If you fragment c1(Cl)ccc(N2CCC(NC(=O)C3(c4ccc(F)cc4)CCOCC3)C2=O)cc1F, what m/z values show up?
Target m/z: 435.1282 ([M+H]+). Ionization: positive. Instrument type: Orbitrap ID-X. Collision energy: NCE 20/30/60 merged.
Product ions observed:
ProductMz,Int. (%)
109.045,37.3
121.045,16.2
123.060,16.4
135.061,15.2
149.076,27.1
161.076,9.3
179.087,100.0
229.054,25.3
